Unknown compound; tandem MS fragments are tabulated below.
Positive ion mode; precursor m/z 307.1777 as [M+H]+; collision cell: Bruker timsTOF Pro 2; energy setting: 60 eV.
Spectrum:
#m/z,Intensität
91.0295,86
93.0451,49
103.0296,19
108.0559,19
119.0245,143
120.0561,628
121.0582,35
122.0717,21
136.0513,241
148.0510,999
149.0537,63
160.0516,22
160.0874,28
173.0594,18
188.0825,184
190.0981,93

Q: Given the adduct [M+H]+, what is the neutral mass? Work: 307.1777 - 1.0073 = 306.1704 Da.
Searched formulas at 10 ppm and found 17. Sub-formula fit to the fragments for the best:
C13H27N2O4P -1.4 ppm, 87%
C15H22N4O3 +4.0 ppm, 96%
C13H19FN8 -4.1 ppm, 86%
C15H22N4O3 (+4.0 ppm, RDBE 7) gives the best fit to the product ions.
Observed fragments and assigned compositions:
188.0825 C10H10N3O+, loss of C5H13NO2
148.0510 C7H6N3O+, loss of C8H17NO2
136.0513 C6H6N3O+, loss of C9H17NO2
120.0561 C6H6N3+, loss of C9H17NO3
119.0245 C6H3N2O+, loss of C9H20N2O2
Each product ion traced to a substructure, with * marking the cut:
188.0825 *C(=O)Nc1cccnc1N1CCCC1
119.0245 *C(=O)Nc1cccnc1*
With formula C15H22N4O3, the structure that explains the spectrum is O=C(Nc1cccnc1N1CCCC1)N1CC(O)CC1CO.
